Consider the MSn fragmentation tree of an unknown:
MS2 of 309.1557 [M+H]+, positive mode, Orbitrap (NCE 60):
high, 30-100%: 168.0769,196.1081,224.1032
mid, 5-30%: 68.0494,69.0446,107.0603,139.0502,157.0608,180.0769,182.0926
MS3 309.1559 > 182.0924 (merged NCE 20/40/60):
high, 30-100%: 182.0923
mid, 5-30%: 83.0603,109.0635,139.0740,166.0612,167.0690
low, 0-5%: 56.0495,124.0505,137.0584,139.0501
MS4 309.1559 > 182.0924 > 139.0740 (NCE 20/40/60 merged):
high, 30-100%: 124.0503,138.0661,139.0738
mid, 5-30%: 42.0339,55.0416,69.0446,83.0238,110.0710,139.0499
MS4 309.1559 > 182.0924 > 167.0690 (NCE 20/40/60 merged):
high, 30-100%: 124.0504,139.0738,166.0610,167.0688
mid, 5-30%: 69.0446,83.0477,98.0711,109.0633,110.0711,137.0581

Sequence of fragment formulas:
C14H21N4O4+ -(C6H9NO2)-> C8H12N3O2+ -(C2H3O)-> C6H9N3O+
C14H21N4O4+ -(C6H9NO2)-> C8H12N3O2+ -(CH3)-> C7H9N3O2+
What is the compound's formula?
C14H20N4O4
What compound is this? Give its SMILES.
n1c(OC)cc(OC)nc1N1CCOC(C(=O)NC2CC2)C1
